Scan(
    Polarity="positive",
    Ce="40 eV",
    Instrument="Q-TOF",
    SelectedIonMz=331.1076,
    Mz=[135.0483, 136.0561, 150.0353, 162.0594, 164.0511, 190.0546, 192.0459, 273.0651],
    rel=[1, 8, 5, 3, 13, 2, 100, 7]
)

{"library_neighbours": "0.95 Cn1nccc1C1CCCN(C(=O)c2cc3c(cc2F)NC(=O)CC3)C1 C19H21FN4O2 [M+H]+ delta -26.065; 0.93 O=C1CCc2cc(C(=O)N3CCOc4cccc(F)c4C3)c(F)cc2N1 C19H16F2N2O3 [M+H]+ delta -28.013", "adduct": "[M+H]+", "candidate_formulas": "C15H15ClN6O (+2.2 ppm), C9H16F6N2O4 (-3.3 ppm), C15H14F4N2O2 (+3.6 ppm), C20H14F4 (-8.6 ppm), C15H20FO5P (-8.8 ppm); 78 CHNOPSFCl formulas within 10 ppm", "formula": "C15H14F4N2O2", "rdbe": "8", "smiles": "C=CCN(CC(F)(F)F)C(=O)c1cc2c(cc1F)NC(=O)CC2"}
